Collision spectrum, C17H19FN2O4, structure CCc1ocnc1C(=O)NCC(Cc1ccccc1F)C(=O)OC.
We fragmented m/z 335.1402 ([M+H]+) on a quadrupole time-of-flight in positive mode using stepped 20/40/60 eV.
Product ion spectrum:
109.046 0.087
115.055 0.197
124.040 1.000
133.046 0.113
135.061 0.431
153.067 0.443
163.056 0.308
303.114 0.639
335.142 0.026
